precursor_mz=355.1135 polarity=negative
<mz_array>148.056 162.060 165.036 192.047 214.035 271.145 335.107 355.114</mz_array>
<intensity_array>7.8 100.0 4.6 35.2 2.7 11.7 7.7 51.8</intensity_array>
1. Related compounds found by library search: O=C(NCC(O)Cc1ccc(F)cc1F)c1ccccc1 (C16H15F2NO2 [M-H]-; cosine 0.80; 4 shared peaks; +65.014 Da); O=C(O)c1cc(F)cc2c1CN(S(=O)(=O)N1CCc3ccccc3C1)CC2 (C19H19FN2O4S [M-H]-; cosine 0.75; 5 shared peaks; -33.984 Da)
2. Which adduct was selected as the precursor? [M-H]-
3. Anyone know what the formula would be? C16H21FN2O4S
4. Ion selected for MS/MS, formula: C16H20FN2O4S-
5. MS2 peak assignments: 192.047 C10H7FNO2-, 162.060 C6H12NO2S-, 148.056 C9H7FN-
6. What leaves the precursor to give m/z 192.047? C6H13NO2S
7. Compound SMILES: CC1CCCN(S(=O)(=O)N2CCc3c(F)ccc(C(=O)O)c3C2)C1
8. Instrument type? Bruker timsTOF Pro 2
9. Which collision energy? 20 eV
10. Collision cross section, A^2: 188.6
